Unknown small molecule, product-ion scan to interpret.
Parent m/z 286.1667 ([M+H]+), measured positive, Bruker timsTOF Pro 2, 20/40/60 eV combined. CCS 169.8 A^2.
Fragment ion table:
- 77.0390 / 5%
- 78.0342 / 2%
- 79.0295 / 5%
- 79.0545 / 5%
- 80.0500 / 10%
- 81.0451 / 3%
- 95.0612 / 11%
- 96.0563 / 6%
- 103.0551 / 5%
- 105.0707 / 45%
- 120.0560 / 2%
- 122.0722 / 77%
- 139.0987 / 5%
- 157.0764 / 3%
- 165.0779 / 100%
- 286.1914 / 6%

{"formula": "C15H19N5O", "smiles": "Cc1ccc(CNC(=O)NCCNc2ncccn2)cc1", "name": "3-[(4-methylphenyl)methyl]-1-{2-[(pyrimidin-2-yl)amino]ethyl}urea"}
